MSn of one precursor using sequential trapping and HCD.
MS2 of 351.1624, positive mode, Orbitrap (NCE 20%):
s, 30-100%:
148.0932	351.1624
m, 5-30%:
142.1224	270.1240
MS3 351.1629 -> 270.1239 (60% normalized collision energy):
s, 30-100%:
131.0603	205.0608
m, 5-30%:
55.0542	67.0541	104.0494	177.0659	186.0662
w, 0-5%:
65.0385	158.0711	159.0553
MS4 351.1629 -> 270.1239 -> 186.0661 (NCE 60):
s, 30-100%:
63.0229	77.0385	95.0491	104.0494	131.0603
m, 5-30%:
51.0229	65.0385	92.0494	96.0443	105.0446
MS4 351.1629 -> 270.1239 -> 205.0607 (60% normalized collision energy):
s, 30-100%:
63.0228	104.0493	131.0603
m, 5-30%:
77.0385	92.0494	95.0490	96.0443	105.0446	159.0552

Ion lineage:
C17H21F2N4O2+ -(C2H5F2N)-> C15H16N3O2+ -(C5H8O)-> C10H8N3O+
{"adduct": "[M+H]+", "formula": "C17H20F2N4O2", "smiles": "Cc1cc(-c2nc(C(=O)NC3CCN(CC(F)F)CC3)co2)ccn1"}
